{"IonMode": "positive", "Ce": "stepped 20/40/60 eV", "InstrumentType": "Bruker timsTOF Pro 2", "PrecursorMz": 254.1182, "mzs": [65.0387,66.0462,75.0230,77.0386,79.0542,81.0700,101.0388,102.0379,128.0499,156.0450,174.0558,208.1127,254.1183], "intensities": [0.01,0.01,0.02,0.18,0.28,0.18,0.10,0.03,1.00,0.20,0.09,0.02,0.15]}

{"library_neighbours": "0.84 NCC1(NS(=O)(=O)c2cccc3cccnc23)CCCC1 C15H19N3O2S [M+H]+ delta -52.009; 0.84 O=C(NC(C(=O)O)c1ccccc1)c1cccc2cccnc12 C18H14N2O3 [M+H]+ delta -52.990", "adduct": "[M+H]+", "candidate_formulas": "C13H16FNO3 (-2.0 ppm), C16H15NO2 (+2.5 ppm), C11H16ClN5 (+5.9 ppm), C11H15F4NO (+7.7 ppm); 15 CHNOPSFCl formulas within 10 ppm", "formula": "C16H15NO2", "diagnostic_ions": "77.0386 = phenyl", "smiles": "O=C(OC1(C2CC2)CC1)c1nccc2ccccc12", "name": "[1,1'-bi(cyclopropane)]-1-yl isoquinoline-1-carboxylate"}
